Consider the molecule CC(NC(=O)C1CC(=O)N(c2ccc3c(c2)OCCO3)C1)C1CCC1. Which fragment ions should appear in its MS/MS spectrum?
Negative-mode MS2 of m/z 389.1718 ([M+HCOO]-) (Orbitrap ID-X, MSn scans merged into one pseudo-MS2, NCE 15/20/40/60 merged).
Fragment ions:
Low: 55.0188 [C3H3O-] 343.1662 [C19H23N2O4-] | Mid: 180.1028 [C10H14NO2-] 152.1079 [C9H14NO-] | High: 44.9977
